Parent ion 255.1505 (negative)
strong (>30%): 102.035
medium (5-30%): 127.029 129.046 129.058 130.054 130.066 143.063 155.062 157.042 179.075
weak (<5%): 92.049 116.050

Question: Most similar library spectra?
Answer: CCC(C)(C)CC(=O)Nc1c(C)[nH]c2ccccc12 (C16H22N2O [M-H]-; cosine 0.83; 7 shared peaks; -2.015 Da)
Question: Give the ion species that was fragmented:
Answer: [M-H]-
Question: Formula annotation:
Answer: C16H20N2O
Question: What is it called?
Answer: N-(2-methyl-1H-indol-3-yl)-3-(1-methylcyclopropyl)propanamide
Question: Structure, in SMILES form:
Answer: C(=O)(CCC1(C)CC1)Nc1c(C)[nH]c2ccccc12
Question: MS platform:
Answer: Bruker timsTOF Pro 2
Question: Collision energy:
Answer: 60 eV
Question: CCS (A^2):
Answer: 161.8
